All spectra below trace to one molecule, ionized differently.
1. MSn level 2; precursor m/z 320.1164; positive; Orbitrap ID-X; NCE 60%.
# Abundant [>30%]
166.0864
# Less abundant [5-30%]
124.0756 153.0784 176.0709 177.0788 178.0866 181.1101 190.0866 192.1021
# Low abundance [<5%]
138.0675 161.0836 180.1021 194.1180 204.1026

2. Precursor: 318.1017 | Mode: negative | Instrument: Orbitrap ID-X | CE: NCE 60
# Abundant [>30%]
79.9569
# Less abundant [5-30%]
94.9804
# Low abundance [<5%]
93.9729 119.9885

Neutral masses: 319.1091 from 320.1164 as [M+H]+; 319.1090 from 318.1017 as [M-H]-.
Question: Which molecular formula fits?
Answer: C13H21NO6S
Question: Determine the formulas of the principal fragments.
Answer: from the [M-H]- precursor, 94.9804 CH3O3S-, 79.9569 O3S-
Question: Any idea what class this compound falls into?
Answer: Benzenoids > Benzene and substituted derivatives > Methoxybenzenes
Question: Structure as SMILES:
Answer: CCN(CC(O)CS(=O)(=O)O)c1cc(OC)cc(OC)c1
Question: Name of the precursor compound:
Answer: DAOS
